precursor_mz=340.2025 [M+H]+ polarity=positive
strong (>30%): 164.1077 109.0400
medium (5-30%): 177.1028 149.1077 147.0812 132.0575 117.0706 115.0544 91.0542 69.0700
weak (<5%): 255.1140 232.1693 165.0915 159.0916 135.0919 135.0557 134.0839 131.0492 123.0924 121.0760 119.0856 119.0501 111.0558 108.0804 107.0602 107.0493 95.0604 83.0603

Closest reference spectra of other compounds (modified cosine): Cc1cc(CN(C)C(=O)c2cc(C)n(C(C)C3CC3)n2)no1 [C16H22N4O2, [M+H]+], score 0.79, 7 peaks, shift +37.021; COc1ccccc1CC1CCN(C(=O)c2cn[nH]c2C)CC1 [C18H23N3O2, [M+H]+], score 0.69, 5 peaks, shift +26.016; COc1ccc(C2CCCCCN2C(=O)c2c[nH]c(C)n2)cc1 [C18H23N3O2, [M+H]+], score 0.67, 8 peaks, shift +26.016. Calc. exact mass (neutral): 339.1947. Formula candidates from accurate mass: C20H25N3O2 (+1.6 ppm), C14H27F2N3O4 (-5.1 ppm), C14H30ClN3O4 (+8.1 ppm), C18H24F3N3 (+8.8 ppm); 29 CHNOPSFCl formulas within 10 ppm. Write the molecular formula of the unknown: C20H25N3O2. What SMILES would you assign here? COc1ccc(C2(NC(=O)c3cc(C)n(C(C)C4CC4)n3)CC2)cc1. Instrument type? Bruker timsTOF Pro 2. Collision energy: 40 eV. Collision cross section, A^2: 187.0.
